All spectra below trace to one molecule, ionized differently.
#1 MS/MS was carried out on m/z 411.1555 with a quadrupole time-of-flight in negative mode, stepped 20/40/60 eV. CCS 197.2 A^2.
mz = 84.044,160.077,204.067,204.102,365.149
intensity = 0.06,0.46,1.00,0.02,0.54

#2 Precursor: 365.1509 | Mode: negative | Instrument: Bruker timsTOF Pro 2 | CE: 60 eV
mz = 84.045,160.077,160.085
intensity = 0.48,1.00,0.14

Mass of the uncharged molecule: 366.1573 from 411.1555 as [M+HCOO]-, 366.1582 from 365.1509 as [M-H]-.
1. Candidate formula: C21H22N2O4
2. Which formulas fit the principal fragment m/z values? from the [M-H]- precursor, 160.077 C10H10NO-; 84.045 C4H6NO-
3. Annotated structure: CC(NC(=O)COC(=O)c1cccc(N2CCCC2=O)c1)c1ccccc1
